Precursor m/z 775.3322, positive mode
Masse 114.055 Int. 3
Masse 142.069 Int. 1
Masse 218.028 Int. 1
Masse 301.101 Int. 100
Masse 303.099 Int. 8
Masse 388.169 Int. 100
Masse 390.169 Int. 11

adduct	[2M+H]+
neutral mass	387.1617
formula	C20H25N3O3S
smiles	C1COCCN1C(=O)c1cccc(NC(=O)c2cnc(C(C)(C)C)s2)c1C
instrument	Bruker timsTOF Pro 2
collision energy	60 eV
ccs	289.9
